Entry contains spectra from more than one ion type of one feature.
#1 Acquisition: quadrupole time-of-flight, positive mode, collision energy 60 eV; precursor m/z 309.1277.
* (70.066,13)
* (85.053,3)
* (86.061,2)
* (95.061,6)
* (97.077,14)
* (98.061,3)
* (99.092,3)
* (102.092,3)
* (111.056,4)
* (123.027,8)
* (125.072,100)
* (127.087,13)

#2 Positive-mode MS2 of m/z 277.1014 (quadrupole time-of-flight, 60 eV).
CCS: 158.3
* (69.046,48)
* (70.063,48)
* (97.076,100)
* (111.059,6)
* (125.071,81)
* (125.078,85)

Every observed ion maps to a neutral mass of 308.1204 from 309.1277 as [M+H]+, 308.1203 from 277.1014 as [M+H-CH3OH]+.
- Elemental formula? C15H20N2O3S
- Base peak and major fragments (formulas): from the [M+H-CH3OH]+ precursor, 125.071 C6H9N2O+; 97.076 C5H9N2+; 70.063 C4H8N+; 69.046 C3H5N2+
- Structure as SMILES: COCCN1CCN(C(=O)CSc2ccccc2)CC1=O
- Name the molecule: 1-(2-methoxyethyl)-4-[2-(phenylsulfanyl)acetyl]piperazin-2-one
